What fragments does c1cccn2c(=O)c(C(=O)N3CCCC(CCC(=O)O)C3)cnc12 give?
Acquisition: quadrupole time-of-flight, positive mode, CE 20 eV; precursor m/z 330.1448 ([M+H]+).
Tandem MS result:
MEDIUM (5–30 %): 175.0512 [C9H7N2O2+], 156.1030 [C8H14NO2+] | TALL (> 30 %): 330.1450 [C17H20N3O4+], 173.0356 [C9H5N2O2+]
